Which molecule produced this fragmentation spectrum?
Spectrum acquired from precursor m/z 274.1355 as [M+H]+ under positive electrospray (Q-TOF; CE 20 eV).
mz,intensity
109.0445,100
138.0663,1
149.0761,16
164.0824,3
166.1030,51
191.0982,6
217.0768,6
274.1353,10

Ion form [M+H]+; neutral M computed as 274.1355 - 1.0073 = 273.1282.
Formula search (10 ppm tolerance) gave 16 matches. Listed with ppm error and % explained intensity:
C15H16FN3O +1.8 ppm, 97%
C13H21FNO2P -4.3 ppm, 95%
C8H13F2N9 +7.4 ppm, 98%
Explained-intensity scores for C15H16FN3O and C8H13F2N9 are indistinguishable; the molecular formula is C15H16FN3O (+1.8 ppm, RDBE 9).
Given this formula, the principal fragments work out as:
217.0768 C12H10FN2O+, loss of C3H7N
166.1030 C10H13FN+, loss of C5H4N2O
149.0761 C10H10F+, loss of C5H7N3O
109.0445 C7H6F+, loss of C8H11N3O; fluorobenzyl
Fragment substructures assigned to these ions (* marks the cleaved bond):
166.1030 *N(Cc1ccccc1F)C1CC1
109.0445 *Cc1ccccc1F
Conclusion: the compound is Cc1c[nH]nc1C(=O)N(Cc1ccccc1F)C1CC1, formula C15H16FN3O.
